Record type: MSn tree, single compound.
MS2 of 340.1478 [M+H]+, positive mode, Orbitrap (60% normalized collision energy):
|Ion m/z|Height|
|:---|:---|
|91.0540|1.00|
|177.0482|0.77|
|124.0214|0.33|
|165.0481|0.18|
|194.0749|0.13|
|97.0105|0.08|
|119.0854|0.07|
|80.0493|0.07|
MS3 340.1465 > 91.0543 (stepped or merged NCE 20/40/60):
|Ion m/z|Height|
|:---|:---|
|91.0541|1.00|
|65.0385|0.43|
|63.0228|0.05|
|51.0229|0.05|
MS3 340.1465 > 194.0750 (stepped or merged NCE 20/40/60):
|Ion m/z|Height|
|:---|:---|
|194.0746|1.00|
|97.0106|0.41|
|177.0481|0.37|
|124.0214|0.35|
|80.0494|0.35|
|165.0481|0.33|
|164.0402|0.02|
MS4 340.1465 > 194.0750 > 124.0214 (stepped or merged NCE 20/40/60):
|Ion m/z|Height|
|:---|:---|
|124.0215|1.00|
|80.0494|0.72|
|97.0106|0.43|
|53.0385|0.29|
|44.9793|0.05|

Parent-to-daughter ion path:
C19H22N3OS+ -(C12H15N3OS)-> C7H7+
C19H22N3OS+ -(C10H10O)-> C9H12N3S+
- What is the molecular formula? C19H21N3OS
- Structure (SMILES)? CCC(C(=O)NCCc1ncc(-c2cccs2)[nH]1)c1ccccc1
